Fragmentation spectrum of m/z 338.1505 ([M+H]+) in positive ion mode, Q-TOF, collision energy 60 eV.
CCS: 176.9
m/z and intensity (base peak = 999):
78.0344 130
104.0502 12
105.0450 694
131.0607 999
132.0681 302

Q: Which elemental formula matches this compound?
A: C19H19N3O3
Q: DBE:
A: 12
Q: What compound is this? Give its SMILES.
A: O=C(Nc1cccc(OCc2cn3ccccc3n2)c1)C1CCOC1
